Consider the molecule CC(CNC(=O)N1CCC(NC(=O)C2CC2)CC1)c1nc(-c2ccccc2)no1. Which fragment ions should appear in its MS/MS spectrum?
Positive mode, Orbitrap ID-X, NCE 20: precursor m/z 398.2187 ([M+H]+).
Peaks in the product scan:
mz,intensity
169.134,100
127.086,16
195.113,8
230.093,8
398.219,3
84.081,2
